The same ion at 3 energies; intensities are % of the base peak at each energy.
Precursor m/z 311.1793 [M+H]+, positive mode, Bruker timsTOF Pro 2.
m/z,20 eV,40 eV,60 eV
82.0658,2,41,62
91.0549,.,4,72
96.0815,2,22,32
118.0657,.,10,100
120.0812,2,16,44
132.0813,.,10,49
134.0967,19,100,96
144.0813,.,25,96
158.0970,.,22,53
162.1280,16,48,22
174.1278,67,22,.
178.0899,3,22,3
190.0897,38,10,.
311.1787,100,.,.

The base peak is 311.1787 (C16H27N2O2S+) when the collision energy is low and 118.0657 (C8H8N+) when it is high.
Determine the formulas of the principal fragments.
190.0897 C8H16NO2S+; 178.0899 C7H16NO2S+; 174.1278 C12H16N+; 162.1280 C11H16N+; 158.0970 C11H12N+; 144.0813 C10H10N+; 134.0967 C9H12N+; 132.0813 C9H10N+
Which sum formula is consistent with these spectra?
C16H26N2O2S
Assigned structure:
CCC1CN(C)c2ccccc2CN1CCS(=O)(=O)CC
Molecule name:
4-[2-(ethanesulfonyl)ethyl]-3-ethyl-1-methyl-2,3,4,5-tetrahydro-1H-1,4-benzodiazepine
